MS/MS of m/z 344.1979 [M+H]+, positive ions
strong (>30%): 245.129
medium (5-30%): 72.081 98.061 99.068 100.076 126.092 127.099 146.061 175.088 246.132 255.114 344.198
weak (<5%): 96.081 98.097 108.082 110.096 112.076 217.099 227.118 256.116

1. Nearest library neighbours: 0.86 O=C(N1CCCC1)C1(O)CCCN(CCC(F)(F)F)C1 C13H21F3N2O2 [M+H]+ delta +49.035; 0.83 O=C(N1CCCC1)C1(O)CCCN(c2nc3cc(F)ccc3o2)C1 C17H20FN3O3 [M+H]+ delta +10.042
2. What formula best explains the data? C19H25N3O3
3. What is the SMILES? N#Cc1cccc(OCCN2CCCC(O)(C(=O)N3CCCC3)C2)c1
4. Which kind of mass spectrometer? Bruker timsTOF Pro 2
5. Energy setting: 40 eV
6. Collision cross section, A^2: 184.0
